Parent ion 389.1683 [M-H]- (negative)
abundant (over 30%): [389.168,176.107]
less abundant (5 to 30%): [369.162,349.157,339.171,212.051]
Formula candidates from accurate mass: C15H32ClFN2O4S (+0.1 ppm), C21H24F2N2O3 (+0.2 ppm), C14H24F2N8OS (-1.6 ppm); 51 CHNOPSFCl formulas within 5 ppm. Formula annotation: C21H24F2N2O3. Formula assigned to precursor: C21H23F2N2O3-. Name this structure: N-{1-[3-(difluoromethoxy)phenyl]ethyl}-4-(4-hydroxyphenyl)piperidine-1-carboxamide. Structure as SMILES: CC(NC(=O)N1CCC(c2ccc(O)cc2)CC1)c1cccc(OC(F)F)c1. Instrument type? Orbitrap ID-X. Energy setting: 20% (normalized).
